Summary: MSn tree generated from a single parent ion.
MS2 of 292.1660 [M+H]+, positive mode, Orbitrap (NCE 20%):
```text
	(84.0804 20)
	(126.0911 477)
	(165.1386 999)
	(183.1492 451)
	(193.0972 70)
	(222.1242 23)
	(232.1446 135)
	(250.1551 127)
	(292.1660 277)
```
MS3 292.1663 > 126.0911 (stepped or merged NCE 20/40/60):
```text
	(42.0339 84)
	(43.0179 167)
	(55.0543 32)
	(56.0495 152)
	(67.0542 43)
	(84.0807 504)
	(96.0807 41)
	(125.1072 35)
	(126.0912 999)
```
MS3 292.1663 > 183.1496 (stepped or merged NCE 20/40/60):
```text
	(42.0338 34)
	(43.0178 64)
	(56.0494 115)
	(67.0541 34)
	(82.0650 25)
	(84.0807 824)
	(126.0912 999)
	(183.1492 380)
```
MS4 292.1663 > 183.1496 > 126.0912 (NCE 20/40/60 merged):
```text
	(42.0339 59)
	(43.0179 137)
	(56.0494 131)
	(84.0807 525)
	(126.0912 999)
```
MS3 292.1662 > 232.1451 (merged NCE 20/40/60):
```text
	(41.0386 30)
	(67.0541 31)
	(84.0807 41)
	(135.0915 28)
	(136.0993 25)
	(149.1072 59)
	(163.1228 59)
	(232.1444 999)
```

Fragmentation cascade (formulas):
C15H22N3O3+ -(C8H10N2O2)-> C7H12NO+
C15H22N3O3+ -(C5H3NO2)-> C10H19N2O+ -(C3H7N)-> C7H12NO+
C15H22N3O3+ -(C2H4O2)-> C13H18N3O+
Formula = C15H21N3O3
Smiles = CC(=O)N(CC1CCCN1C(=O)Cc1ccon1)C1CC1
